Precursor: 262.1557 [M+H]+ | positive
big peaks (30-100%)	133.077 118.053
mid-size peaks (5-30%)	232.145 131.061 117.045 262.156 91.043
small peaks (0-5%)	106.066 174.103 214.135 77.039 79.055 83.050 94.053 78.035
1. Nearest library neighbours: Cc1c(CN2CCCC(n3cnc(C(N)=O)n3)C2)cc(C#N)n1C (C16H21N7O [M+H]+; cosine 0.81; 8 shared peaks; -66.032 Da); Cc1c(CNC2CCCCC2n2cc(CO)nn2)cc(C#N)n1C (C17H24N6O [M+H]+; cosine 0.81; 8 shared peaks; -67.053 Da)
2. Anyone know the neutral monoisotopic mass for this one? 261.1477
3. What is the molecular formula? C14H19N3O2
4. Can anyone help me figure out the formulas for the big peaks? 232.145 C13H18N3O+, 133.077 C8H9N2+, 131.061 C8H7N2+, 118.053 C7H6N2+, 117.045 C7H5N2+
5. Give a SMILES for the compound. CCC1(C(=O)NC(c2ncccn2)C2CC2)COC1
6. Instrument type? Bruker timsTOF Pro 2
7. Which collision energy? 20/40/60 eV combined
8. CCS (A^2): 161.5
